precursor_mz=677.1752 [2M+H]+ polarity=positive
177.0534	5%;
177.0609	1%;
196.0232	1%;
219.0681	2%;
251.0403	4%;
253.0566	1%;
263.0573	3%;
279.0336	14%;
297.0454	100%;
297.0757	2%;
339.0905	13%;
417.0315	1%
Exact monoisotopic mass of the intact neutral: 338.0837. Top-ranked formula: C17H14N4O2S. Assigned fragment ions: 279.0336 C14H7N4OS+. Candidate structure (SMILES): CC(C)n1ncc2c(C(=O)O)cc(C=Cc3cc(C#N)cs3)nc21. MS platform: Bruker timsTOF Pro 2. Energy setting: 60 eV. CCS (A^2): 260.8.
